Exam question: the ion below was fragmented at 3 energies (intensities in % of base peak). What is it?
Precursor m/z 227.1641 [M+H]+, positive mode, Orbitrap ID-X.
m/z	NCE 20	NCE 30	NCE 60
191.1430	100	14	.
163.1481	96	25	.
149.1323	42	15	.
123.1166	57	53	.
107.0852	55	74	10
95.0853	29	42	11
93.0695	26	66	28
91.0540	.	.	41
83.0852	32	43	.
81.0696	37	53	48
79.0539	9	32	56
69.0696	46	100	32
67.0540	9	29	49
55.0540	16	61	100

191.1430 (C13H19O+) is most intense at low collision energy but is overtaken by 55.0540 (C4H7+) at high collision energy.
1. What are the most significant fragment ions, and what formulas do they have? 191.1430 C13H19O+, 163.1481 C12H19+, 149.1323 C11H17+, 123.1166 C9H15+, 107.0852 C8H11+, 95.0853 C7H11+, 93.0695 C7H9+, 91.0540 C7H7+
2. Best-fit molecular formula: C13H22O3
3. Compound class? Lipids and lipid-like molecules > Fatty Acyls > Fatty alcohols
4. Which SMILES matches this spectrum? CC(O)C(C)CCCCCC1C=CC(=O)O1
5. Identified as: (2S)-2-[(6S)-7-hydroxy-6-methyloctyl]-2H-furan-5-one
